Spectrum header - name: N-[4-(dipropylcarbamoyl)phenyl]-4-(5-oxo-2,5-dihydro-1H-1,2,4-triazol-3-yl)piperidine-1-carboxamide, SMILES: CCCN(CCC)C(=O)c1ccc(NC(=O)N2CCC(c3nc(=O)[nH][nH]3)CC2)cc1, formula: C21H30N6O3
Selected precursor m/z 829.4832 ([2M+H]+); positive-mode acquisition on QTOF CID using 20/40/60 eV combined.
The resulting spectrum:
- tall: 314.1255 [C15H16N5O3+] / 415.2460 [C21H31N6O3+]
- medium: 146.0231 [C8H4NO2+] / 221.1663 [C13H21N2O+]
- short: 222.1623 / 247.1444 [C14H19N2O2+]
Ion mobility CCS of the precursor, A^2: 284.6
